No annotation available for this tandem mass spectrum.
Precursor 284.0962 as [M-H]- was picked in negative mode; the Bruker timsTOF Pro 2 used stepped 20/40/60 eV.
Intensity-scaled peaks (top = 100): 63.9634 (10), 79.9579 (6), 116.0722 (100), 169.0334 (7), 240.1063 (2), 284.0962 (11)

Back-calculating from [M-H]-, 284.0962 + 1.0073 yields a neutral mass of 285.1035 Da.
Entry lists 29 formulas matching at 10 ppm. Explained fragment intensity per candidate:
C13H19NO4S 0.0 ppm, 100%
C7H20N5O3PS +3.6 ppm, 100%
C10H20FNO5S -4.0 ppm, 94%
C11H18F3NO2S +8.6 ppm, 96%
C9H15N7O2S +9.4 ppm, 96%
Result: C13H19NO4S (0.0 ppm, RDBE 5). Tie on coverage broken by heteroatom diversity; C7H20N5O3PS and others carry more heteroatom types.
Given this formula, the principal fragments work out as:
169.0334 C8H9O2S-, loss of C5H9NO2
116.0722 C5H10NO2-, loss of C8H8O2S
79.9579 O3S-, loss of C13H18NO
63.9634 O2S-, loss of C13H18NO2
Give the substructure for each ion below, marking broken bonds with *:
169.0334 *S(=O)(=O)Cc1ccc(C)cc1
116.0722 *N(CCC)CC(=O)O
Identification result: 2-[N-propyl(4-methylphenyl)methanesulfonamido]acetic acid (C13H19NO4S) with SMILES CCCN(CC(=O)O)S(=O)(=O)Cc1ccc(C)cc1.
